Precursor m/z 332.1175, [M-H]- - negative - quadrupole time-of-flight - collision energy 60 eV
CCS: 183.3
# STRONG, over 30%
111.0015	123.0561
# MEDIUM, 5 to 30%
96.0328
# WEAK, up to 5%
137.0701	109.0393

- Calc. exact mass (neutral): 333.1244
- Possible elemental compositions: C17H20ClN3O2 (+1.1 ppm), C13H18F3N5S (+3.8 ppm), C15H25ClNO3P (-3.8 ppm), C15H16F5N3 (-5.0 ppm), C13H16ClN9 (+9.2 ppm); 58 CHNOPSFCl formulas within 10 ppm
- MolecularFormula: C17H20ClN3O2
- Composition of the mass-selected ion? C17H19ClN3O2-
- Annotated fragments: 137.0701 C7H9N2O-; 123.0561 C6H7N2O-; 111.0015 C6H4Cl-
- what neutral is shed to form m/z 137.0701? C10H10ClNO
- SMILES: C1(c2ccc(Cl)cc2)CCN1C(=O)Nc1c(C)noc1C(C)C
